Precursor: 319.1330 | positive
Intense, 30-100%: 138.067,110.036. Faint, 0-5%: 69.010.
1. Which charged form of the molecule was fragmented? [M+H]+
2. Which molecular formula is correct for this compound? C16H19ClN4O
3. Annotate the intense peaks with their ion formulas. 138.067 C6H8N3O+; 110.036 C4H4N3O+
4. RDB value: 9
5. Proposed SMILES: CCn1nc(C)c(C(=O)N2CCCCc3cc(Cl)ccc32)n1
6. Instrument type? Bruker timsTOF Pro 2
7. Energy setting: 40 eV
8. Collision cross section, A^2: 172.1
